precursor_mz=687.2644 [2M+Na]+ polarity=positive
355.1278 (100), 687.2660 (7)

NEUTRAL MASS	332.1372
FORMULA	C17H20N2O5
INSTRUMENT	Bruker timsTOF Pro 2
COLLISION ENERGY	stepped 20/40/60 eV
CCS	240.7
